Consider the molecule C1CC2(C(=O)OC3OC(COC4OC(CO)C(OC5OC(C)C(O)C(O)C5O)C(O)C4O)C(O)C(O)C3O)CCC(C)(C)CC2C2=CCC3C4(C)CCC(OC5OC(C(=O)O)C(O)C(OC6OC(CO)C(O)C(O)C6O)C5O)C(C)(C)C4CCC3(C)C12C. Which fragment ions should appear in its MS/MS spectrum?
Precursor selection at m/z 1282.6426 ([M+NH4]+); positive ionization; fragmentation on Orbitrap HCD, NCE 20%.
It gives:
    (85.0282 35) <C4H5O2+>
    (111.0436 30) <C6H7O2+>
    (129.0546 74) <C6H9O3+>
    (147.0653 51) <C6H11O4+>
    (237.0754 27)
    (255.0866 40)
    (273.0974 82) <C12H17O7+>
    (309.1186 100) <C12H21O9+>
    (439.3580 70)
